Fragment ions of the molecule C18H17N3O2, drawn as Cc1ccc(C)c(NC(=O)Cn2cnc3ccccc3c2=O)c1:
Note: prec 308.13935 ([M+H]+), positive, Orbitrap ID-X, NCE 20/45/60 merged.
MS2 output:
308.13879: 100; 147.05487: 83; 134.09597: 39; 107.08510: 14; 119.07252: 10; 105.06941: 9
187.05001: 7; 91.05380: 6
